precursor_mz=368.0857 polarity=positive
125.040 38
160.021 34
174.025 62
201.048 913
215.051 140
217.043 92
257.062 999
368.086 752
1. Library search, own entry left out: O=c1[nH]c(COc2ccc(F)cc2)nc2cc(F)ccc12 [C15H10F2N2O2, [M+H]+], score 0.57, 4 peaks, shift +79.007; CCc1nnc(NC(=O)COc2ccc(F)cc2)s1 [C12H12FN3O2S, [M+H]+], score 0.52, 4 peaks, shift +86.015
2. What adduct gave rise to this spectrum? [M+H]+
3. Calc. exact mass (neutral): 367.0791
4. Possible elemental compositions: C14H15ClFN7S (+0.6 ppm), C19H14FN3O2S (-1.8 ppm), C12H14FN9S2 (-3.6 ppm), C19H11F2N3O3 (+4.3 ppm); 71 CHNOPSFCl formulas within 5 ppm
5. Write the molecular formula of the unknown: C19H14FN3O2S
6. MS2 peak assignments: 160.021 C9H6NS+, 125.040 C7H6FO+
7. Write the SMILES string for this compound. Cc1nc(-c2cccc(-c3noc(COc4ccc(F)cc4)n3)c2)cs1
8. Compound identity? 5-[(4-fluorophenoxy)methyl]-3-[3-(2-methyl-1,3-thiazol-4-yl)phenyl]-1,2,4-oxadiazole
9. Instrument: Orbitrap ID-X
10. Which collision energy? NCE 20/30/45/60 merged
